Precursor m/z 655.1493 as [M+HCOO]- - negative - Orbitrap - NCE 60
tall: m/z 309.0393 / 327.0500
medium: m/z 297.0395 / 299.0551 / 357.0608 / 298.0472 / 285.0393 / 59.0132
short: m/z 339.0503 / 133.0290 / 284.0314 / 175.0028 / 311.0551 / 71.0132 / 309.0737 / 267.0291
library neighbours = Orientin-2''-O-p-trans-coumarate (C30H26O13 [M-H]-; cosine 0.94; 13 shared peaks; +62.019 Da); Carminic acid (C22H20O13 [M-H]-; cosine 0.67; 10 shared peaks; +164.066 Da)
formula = C27H30O16
fragments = 327.0500 C17H11O7-; 309.0393 C17H9O6-; 297.0395 C16H9O6-
np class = Shikimates and Phenylpropanoids; Flavonoids; Flavones
smiles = O=c1cc(-c2ccc(O)c(O)c2)oc2c(C3OC(CO)C(O)C(O)C3OC3OC(CO)C(O)C(O)C3O)c(O)cc(O)c12
name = 2''-O-beta-L-galactopyranosylorientin
main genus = Trollius
